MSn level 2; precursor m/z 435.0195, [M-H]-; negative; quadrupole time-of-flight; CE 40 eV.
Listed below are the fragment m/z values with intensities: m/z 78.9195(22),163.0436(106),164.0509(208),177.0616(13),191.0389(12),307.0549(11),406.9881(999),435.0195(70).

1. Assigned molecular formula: C19H18BrFN2O2S
2. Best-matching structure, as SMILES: O=C1CCc2cc(C(=O)NCC3(c4ccc(Br)s4)CCC3)c(F)cc2N1
